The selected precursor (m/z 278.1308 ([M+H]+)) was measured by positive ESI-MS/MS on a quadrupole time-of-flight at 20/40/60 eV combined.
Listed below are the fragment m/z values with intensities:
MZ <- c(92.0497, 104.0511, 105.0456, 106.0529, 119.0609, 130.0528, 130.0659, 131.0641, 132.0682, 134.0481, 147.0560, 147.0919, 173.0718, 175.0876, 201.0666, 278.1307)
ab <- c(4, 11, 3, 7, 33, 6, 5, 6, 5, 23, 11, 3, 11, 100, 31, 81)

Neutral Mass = 277.1227
Precursor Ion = C14H17FN3O2+
Fragments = 201.0666 C11H9N2O2+, 147.0919 C9H11N2+, 132.0682 C8H8N2+, 130.0528 C8H6N2+, 119.0609 C7H7N2+, 106.0529 C6H6N2+, 104.0511 C4H7FNO+
Formula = C14H16FN3O2
Rdbe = 8
Groups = amide; benzene ring; imidazole
Name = 3-cyclopropyl-N-(3-fluoropropyl)-2-oxo-2,3-dihydro-1H-1,3-benzodiazole-5-carboxamide
Smiles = O=C(NCCCF)c1ccc2[nH]c(=O)n(C3CC3)c2c1
